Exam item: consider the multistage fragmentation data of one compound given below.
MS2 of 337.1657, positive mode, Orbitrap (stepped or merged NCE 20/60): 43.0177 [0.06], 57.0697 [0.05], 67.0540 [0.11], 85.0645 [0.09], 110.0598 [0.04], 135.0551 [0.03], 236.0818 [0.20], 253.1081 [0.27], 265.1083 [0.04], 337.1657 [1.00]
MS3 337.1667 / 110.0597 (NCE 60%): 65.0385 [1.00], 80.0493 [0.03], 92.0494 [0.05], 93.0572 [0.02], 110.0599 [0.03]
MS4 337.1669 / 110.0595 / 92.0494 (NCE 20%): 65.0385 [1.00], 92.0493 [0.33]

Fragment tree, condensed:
C19H21N4O2+, minus C13H13N3O gives C6H8NO+, minus H2O gives C6H6N+
adduct: [M+H]+
formula: C19H20N4O2
name: GNF-Pf-2034
smiles: Oc1cccc(Nc2nc(NCC3CCCO3)c3ccccc3n2)c1
